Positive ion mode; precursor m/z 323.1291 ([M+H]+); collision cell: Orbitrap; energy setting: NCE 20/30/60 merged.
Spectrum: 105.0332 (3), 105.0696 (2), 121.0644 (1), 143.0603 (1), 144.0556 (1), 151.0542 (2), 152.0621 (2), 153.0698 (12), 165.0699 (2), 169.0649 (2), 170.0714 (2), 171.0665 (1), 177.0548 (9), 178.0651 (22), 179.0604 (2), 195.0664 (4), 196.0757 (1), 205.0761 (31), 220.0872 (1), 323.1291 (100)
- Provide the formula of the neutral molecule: C21H14N4
- Inferred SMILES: c1ccc(-c2nc3nccc(-c4cccc5ccccc45)n3n2)cc1
